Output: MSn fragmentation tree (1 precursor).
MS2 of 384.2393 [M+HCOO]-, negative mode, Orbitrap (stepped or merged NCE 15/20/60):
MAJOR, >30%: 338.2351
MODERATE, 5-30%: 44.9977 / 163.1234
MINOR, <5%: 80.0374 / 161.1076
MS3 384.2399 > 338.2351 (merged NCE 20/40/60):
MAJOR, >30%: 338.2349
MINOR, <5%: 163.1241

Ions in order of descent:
C21H30N5O2- -(CH2O2)-> C20H28N5-
Which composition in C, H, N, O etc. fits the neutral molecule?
C20H29N5
Give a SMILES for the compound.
c1cc(CNC(c2ncc[nH]2)C2CCCCC2)cc(N2CCCC2)n1
